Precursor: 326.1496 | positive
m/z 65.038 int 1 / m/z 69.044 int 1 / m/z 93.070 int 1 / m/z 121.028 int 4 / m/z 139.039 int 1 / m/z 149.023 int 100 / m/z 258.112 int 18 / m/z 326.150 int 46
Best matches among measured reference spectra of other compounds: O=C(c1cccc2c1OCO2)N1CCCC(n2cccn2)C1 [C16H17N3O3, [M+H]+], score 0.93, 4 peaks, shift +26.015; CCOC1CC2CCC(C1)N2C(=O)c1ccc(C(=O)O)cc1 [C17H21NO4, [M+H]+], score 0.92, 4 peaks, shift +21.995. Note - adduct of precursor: [M+H]+. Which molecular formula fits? C18H19N3O3. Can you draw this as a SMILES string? O=C(c1ccc2c(c1)OCO2)N1C2CCC1CC(n1ccnc1)C2. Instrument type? Orbitrap ID-X. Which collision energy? stepped or merged NCE 20/30/60.
